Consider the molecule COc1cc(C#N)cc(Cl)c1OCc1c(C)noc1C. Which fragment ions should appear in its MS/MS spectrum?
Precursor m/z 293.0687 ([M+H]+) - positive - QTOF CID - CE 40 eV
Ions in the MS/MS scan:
[66.0465,3], [67.0415,3], [68.0496,22], [70.0417,4], [82.0653,100], [83.0366,7], [94.0652,10], [96.0447,9], [110.0604,23]
CCS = 169.1
